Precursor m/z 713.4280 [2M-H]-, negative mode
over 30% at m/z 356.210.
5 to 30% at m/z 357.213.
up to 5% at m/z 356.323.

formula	C19H27N5O2
fragments	356.210 C19H26N5O2-
instrument	Bruker timsTOF Pro 2
collision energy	20 eV
ccs	269.1
